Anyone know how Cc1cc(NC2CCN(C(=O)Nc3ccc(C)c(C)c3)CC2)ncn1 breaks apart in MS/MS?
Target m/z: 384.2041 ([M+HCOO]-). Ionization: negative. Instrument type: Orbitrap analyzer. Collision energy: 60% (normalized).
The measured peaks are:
ProductMz intensity assignment
-----------------------------
  44.9977       473
 108.0562       281   C5H6N3-
 134.0719        29   C7H8N3-
 191.1296      1000 C10H15N4-
